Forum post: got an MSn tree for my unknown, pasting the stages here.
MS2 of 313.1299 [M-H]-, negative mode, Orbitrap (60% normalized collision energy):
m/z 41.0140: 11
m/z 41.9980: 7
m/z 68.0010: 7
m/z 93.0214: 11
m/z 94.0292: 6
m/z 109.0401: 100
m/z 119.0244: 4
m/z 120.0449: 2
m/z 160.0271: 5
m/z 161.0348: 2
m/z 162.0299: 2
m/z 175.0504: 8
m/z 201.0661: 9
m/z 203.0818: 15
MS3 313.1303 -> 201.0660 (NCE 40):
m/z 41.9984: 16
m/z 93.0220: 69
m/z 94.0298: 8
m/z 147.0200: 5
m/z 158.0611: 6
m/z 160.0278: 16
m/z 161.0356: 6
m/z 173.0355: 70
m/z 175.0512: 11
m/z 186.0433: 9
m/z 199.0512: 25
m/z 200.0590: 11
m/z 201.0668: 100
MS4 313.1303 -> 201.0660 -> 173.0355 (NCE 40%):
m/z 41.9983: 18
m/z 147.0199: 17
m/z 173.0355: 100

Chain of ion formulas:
C16H17N4O3- -(C5H8N2O)-> C11H9N2O2- -(C2H4)-> C9H5N2O2-
- Formula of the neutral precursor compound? C16H18N4O3
- Assigned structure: O=C(c1cncc(O)c1)N1CCCCC1c1noc(C2CC2)n1
